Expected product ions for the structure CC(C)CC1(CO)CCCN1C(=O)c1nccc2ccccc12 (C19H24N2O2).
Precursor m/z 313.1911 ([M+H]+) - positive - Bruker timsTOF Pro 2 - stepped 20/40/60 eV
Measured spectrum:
**HIGH (30-100%)** 295.1810 [C19H23N2O+] / 128.0503 [C9H6N+]
**MID (5-30%)** 185.0715 [C11H9N2O+] / 140.1443 [C9H18N+] / 101.0393
**LOW (0-5%)** 156.0451 [C10H6NO+] / 123.1179 [C9H15+] / 81.0703 [C6H9+]
CCS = 172.4
